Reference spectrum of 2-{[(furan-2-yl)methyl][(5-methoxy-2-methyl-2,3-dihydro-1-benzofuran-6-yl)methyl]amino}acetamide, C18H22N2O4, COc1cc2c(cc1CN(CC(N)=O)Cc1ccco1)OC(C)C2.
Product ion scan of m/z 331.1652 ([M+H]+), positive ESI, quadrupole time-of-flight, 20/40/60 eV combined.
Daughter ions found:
177.0924(100) 149.0967(3) 147.0812(22) 121.0655(6) 119.0863(4) 119.0498(5) 117.0707(3) 91.0548(12)
Collision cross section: 177.9
